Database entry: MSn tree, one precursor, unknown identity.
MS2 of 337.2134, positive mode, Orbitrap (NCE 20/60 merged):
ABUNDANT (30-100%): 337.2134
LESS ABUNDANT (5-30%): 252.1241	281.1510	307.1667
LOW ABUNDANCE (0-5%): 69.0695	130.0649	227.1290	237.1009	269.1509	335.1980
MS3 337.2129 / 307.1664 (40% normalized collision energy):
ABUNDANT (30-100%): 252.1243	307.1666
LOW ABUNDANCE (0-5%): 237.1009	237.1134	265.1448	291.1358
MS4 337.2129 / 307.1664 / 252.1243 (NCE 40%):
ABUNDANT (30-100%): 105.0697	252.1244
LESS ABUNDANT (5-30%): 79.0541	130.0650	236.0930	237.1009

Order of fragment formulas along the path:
C19H25N6+, minus C2H6 gives C17H19N6+, minus C3H5N gives C14H14N5+
Note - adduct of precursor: [M+H]+
Composition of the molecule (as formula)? C19H24N6
Translate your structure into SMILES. Cc1ccc(Nc2nc(N3CCCCC3)nc3c2cnn3C)c(C)c1
